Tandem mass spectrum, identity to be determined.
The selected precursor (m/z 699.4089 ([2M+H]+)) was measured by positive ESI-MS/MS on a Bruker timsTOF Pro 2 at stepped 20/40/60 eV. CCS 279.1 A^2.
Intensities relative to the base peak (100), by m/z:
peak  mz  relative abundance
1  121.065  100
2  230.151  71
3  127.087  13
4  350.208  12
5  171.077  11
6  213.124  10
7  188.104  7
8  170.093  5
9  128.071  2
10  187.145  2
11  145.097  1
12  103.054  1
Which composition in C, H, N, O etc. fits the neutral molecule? C18H27N3O4
Tentative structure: CC(C)OC(=O)N1CCC(NC(=O)NC2CCCc3occc32)CC1
